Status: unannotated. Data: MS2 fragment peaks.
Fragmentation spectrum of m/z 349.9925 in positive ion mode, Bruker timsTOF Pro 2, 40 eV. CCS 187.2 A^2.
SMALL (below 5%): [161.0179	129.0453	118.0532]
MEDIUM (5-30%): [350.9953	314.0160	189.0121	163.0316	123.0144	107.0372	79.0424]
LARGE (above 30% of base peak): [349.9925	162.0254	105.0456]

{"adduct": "[M+H]+", "neutral_mass": "348.9843", "precursor_ion": "C15H10Cl2N3OS+", "fragments": "189.0121 C9H5N2OS+, 162.0254 C8H6N2S+, 79.0424 C5H5N+", "formula": "C15H9Cl2N3OS", "rdbe": "12", "groups": "amide; benzene ring; pyridine; thiazole; aryl chloride", "smiles": "O=C(Nc1ccc(Cl)cc1Cl)c1csc(-c2ccncc2)n1"}
